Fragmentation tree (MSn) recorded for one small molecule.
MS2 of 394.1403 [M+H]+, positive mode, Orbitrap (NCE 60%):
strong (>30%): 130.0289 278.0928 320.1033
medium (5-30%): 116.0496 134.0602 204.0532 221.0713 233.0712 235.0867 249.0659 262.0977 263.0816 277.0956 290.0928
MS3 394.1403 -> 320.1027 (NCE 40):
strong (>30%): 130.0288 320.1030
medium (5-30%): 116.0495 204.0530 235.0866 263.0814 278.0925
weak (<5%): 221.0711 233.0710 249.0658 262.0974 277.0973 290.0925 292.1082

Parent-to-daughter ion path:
C21H20N3O5+ -(C3H6O2)-> C18H14N3O3+
formula	C21H19N3O5
smiles	CCOC(=O)Cn1nc(-c2ccc3c(c2)N(C)C(=O)CO3)c2ccccc2c1=O
